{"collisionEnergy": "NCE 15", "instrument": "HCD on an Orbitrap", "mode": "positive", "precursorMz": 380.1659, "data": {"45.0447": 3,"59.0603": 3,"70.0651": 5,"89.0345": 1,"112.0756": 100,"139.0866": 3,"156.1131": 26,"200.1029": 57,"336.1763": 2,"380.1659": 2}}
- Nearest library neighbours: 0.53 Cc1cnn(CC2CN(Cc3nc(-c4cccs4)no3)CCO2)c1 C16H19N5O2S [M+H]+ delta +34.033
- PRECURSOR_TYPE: [M+H]+
- What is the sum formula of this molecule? C14H25N3O9
- Key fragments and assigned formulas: 200.1029 C8H14N3O3+, 156.1131 C7H14N3O+, 112.0756 C6H10NO+
- What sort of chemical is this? Organooxygen compounds / Carbohydrates and carbohydrate conjugates
- What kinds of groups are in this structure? carboxylic acid; alcohol; primary amine
- SMILES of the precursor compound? CC1OC(OC2C(O)C(O)C(O)C(O)C2O)C(N)CC1N=C(N)C(=O)O
- So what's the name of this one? Kasuminl
- What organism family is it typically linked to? Streptomycetaceae
